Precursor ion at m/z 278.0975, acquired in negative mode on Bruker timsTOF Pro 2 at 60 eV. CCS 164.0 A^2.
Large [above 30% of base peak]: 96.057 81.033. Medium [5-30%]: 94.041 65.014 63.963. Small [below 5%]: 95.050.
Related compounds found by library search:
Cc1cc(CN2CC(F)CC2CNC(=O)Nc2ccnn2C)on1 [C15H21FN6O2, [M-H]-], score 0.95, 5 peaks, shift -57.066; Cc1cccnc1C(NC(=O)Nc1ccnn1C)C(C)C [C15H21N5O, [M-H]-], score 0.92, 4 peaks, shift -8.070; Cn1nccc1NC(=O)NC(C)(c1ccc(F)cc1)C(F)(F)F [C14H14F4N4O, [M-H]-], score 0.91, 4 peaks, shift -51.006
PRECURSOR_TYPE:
[M-H]-
Which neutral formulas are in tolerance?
C21H13N (-0.1 ppm), C13H14F5N (+0.5 ppm), C13H17N3O2S (+2.3 ppm), C14H18NO3P (+8.4 ppm); 24 CHNOPSFCl formulas within 10 ppm
What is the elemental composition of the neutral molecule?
C13H17N3O2S
Ion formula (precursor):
C13H16N3O2S-
Compound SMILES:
CC(CS(=O)(=O)Nc1ccnn1C)c1ccccc1
